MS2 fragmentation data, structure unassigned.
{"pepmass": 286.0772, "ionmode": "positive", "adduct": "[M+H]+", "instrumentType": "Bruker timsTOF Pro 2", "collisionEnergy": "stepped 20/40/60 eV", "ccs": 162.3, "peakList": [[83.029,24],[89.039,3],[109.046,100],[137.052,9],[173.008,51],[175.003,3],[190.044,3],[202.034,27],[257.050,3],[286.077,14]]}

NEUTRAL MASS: 285.0696
PRECURSOR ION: C10H13FN5O2S+
FRAGMENTS: 202.034 C8H9FNO2S+, 173.008 C7H6FO2S+, 109.046 C7H6F+
DIAGNOSTIC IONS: 109.046 = fluorobenzyl
FORMULA: C10H12FN5O2S
RDBE: 7
NAME: 4-fluoro-3-methyl-N-[(1-methyl-1H-1,2,3,4-tetrazol-5-yl)methyl]benzene-1-sulfonamide
SMILES: n1nnn(C)c1CNS(=O)(=O)c1ccc(F)c(C)c1
